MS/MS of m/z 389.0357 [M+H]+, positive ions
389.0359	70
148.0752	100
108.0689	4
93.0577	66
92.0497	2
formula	C14H11F3N4O2S2
smiles	Cc1ccn2c(NS(=O)(=O)c3ccc(SC(F)(F)F)cc3)nnc2c1
name	N-{7-methyl-[1,2,4]triazolo[4,3-a]pyridin-3-yl}-4-[(trifluoromethyl)sulfanyl]benzene-1-sulfonamide
instrument	Bruker timsTOF Pro 2
collision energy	stepped 20/40/60 eV
ccs	182.9
